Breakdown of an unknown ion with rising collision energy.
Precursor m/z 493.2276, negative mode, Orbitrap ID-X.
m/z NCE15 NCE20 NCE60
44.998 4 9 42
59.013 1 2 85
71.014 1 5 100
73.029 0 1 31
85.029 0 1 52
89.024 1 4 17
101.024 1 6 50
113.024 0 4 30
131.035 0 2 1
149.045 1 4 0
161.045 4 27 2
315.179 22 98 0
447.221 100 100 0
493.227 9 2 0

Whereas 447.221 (C21H35O10-) is the most intense fragment under gentle conditions, 71.014 (C3H3O2-) prevails under harsh ones.
{"adduct": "[M+HCOO]-", "fragments": "447.221 C21H35O10-; 161.045 C6H9O5-; 113.024 C5H5O3-; 101.024 C4H5O3-; 89.024 C3H5O3-; 85.029 C4H5O2-; 73.029 C3H5O2-; 71.014 C3H3O2-", "formula": "C21H36O10", "class": "Fatty acyl glycosides", "np_class": "Terpenoids > Monoterpenoids", "smiles": "C=CC(C)(CCC=C(C)C)OC1OC(COC2OCC(O)C(O)C2O)C(O)C(O)C1O", "name": "(R)-Linalyl beta-vicianoside", "reported_from": "Vincetoxicum mongolicum"}
